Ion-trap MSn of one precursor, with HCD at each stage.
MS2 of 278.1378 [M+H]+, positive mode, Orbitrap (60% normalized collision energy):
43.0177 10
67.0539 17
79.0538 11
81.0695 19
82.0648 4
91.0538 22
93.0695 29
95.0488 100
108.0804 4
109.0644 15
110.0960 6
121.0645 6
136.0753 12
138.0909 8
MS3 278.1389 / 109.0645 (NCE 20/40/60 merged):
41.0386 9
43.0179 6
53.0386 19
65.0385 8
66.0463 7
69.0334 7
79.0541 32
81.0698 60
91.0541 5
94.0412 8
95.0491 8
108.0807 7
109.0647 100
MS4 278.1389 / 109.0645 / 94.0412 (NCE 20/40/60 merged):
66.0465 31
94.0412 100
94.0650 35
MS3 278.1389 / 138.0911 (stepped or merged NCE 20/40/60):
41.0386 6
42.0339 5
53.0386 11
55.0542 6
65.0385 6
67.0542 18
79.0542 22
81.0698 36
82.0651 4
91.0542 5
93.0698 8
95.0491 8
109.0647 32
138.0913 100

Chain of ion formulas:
C15H20NO4+, minus C8H11NO3 gives C7H9O+, minus CH3 gives C6H6O+
C15H20NO4+, minus C7H8O3 gives C8H12NO+
{"formula": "C15H19NO4", "smiles": "Cc1ccc(CC(=O)N2CCC3(CC2)CC3C(=O)O)o1"}
